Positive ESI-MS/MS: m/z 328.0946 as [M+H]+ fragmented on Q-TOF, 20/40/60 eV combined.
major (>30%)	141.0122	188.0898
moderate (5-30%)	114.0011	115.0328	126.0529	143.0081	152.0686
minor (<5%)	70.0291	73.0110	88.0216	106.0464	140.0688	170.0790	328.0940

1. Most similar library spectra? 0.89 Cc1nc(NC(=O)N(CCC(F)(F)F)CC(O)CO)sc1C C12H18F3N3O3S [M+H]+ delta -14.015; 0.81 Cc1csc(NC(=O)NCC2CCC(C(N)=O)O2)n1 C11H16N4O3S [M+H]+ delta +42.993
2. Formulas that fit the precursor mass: C11H16F3N3O3S (+2.7 ppm), C10H18ClF4NO4 (+3.9 ppm), C14H15F2N3O2S (+6.2 ppm); 68 CHNOPSFCl formulas within 10 ppm
3. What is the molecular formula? C11H16F3N3O3S
4. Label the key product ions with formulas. 188.0898 C6H13F3NO2+, 170.0790 C6H11F3NO+, 152.0686 C6H9F3N+, 141.0122 C5H5N2OS+, 126.0529 C4H7F3N+, 115.0328 C4H7N2S+
5. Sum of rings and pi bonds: 4
6. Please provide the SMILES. Cc1csc(NC(=O)N(CCC(F)(F)F)CC(O)CO)n1
7. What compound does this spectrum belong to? 3-[(2S)-2,3-dihydroxypropyl]-1-(4-methyl-1,3-thiazol-2-yl)-3-(3,3,3-trifluoropropyl)urea
